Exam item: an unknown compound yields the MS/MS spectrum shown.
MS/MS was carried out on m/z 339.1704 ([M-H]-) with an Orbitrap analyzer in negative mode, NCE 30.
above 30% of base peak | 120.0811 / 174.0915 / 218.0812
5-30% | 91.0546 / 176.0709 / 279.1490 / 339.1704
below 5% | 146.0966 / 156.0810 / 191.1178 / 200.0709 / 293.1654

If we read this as [M-H]-, the neutral should be 339.1704 + 1.0073 = 340.1777 Da.
19 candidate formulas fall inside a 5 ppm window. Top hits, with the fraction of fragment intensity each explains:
C15H25ClN6O -0.5 ppm, 99%
C10H22F2N8O3 -1.8 ppm, 94%
C20H24N2O3 -3.0 ppm, 100%
Parsimony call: C20H24N2O3 (-3.0 ppm, RDBE 10) beats C15H25ClN6O, which covers the fragments equally but needs more heteroatom kinds.
So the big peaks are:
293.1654 C19H21N2O-, loss of formic acid (or H2O + CO) (CH2O2)
279.1490 C18H19N2O-, loss of C2H4O2
218.0812 C12H12NO3-, loss of C8H11N
191.1178 C11H15N2O-, loss of C9H8O2
176.0709 C10H10NO2-, loss of C10H13NO
174.0915 C11H12NO-, loss of C9H11NO2
146.0966 C10H12N-, loss of C10H11NO3
120.0811 C8H10N-, loss of C12H13NO3
91.0546 C7H7-, loss of C13H16N2O3
Substructures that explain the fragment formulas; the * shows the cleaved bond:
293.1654 *C(CC(=O)Nc1cc(C)ccc1C)NCCc1ccccc1
176.0709 *C(NCCc1ccccc1)C(=O)O
146.0966 *CC(*)NCCc1ccccc1
91.0546 *Cc1ccccc1
The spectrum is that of 4-((2,5-dimethylphenyl)amino)-4-oxo-2-(phenethylamino)butanoic acid, C20H24N2O3, SMILES Cc1ccc(C)c(NC(=O)CC(NCCc2ccccc2)C(=O)O)c1.
Caveat: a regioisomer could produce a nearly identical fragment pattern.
